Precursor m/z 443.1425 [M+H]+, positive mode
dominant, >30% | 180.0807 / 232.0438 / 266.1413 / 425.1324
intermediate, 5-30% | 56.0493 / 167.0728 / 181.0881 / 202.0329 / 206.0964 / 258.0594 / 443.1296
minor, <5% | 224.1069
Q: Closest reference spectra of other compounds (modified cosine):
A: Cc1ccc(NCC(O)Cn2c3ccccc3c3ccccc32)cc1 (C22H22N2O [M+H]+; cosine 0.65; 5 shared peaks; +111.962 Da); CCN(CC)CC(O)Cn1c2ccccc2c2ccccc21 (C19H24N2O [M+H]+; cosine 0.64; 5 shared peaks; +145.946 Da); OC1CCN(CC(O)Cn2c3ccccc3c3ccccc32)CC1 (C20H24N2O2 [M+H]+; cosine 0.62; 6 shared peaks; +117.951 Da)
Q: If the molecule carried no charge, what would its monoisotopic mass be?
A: 442.1363
Q: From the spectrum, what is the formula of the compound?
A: C23H23FN2O4S
Q: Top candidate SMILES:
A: OCCN(CC(O)Cn1c2ccccc2c2ccccc21)S(=O)(=O)c1ccc(F)cc1
Q: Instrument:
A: Orbitrap ID-X
Q: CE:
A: 20% (normalized)
